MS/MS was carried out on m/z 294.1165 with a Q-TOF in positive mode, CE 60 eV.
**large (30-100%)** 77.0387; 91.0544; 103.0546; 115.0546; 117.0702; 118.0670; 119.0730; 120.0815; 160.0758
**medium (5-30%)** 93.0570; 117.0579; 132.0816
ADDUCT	[M+H-CH3OH]+
NEUTRAL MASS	325.1348
PRECURSOR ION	C15H20NO3S+
FRAGMENTS	160.0758 C10H10NO+, 120.0815 C8H10N+, 119.0730 C8H9N+, 117.0702 C9H9+, 115.0546 C9H7+, 103.0546 C8H7+, 91.0544 C7H7+, 77.0387 C6H5+
DIAGNOSTIC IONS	91.0544 = benzyl/tropylium; 77.0387 = phenyl
FORMULA	C16H23NO4S
RDBE	6
GROUPS	amide, methoxy, benzene ring
SMILES	COC(C)c1cccc(NC(=O)CS(=O)(=O)C2CCCC2)c1
